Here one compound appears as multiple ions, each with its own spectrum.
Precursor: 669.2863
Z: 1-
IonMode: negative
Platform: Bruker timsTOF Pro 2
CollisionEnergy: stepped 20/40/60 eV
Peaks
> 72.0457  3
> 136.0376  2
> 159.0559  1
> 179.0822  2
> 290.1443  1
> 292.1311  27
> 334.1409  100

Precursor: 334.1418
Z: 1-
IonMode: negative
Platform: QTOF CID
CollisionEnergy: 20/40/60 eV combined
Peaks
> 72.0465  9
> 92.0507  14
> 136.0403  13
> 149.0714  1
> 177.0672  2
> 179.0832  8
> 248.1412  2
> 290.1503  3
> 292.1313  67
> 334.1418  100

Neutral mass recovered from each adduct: 335.1468 from 669.2863 as [2M-H]-, 335.1491 from 334.1418 as [M-H]-.
Formula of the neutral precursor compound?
C16H21N3O5
Which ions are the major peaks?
from the [M-H]- precursor, 292.1313 C14H18N3O4-; 179.0832 C9H11N2O2-; 136.0403 C7H6NO2-; 92.0507 C6H6N-; 72.0465 C3H6NO-
Write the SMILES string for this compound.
CC(=O)N(CC(=O)O)CC1CN(C(=O)c2cncc(C)c2)CCO1
